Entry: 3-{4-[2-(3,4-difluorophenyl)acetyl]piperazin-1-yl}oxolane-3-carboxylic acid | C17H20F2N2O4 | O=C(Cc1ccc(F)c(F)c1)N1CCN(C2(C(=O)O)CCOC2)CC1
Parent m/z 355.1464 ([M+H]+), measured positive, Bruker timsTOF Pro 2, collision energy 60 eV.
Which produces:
- 84.068 / 18 = C4H8N2+
- 85.076 / 7 = C4H9N2+
- 99.092 / 12 = C5H11N2+
- 101.020 / 7
- 112.076 / 6 = C6H10NO+
- 127.036 / 100 = C7H5F2+
- 127.087 / 6 = C6H11N2O+
- 155.118 / 21 = C8H15N2O+
Collision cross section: 173.7
